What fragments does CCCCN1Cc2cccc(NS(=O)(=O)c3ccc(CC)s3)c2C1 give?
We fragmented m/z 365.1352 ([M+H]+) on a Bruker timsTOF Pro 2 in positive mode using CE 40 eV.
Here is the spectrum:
strong (above 30% of base peak) | 133.0767 [C8H9N2+] / 190.1471 [C12H18N2+]
medium (5-30%) | 119.0735 [C8H9N+] / 147.0922 [C9H11N2+]
weak (below 5%) | 118.0656 [C8H8N+] / 161.1080 [C10H13N2+] / 189.1393 [C12H17N2+] / 195.1049 / 201.0623 / 230.1006 / 365.1365 [C18H25N2O2S2+]
CCS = 189.7
